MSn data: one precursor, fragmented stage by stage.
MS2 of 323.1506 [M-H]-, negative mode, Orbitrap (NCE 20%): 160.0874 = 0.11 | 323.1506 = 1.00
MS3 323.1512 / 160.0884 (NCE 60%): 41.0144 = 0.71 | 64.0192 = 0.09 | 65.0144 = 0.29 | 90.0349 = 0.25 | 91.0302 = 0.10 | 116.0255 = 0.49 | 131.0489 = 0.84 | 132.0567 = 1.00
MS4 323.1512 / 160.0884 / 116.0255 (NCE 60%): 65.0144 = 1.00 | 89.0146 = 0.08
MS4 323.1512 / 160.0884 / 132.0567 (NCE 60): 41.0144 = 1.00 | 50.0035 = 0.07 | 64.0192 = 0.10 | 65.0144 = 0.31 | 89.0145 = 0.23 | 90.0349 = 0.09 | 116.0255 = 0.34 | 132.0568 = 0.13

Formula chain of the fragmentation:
C18H19N4O2-, minus C9H9NO2 gives C9H10N3-, minus C3H8 gives C6H2N3-
C18H19N4O2-, minus C9H9NO2 gives C9H10N3-, minus C2H4 gives C7H6N3-
FORMULA	C18H20N4O2
SMILES	CCOc1cccc(NC(=O)c2cc3cnn(CC)c3nc2C)c1
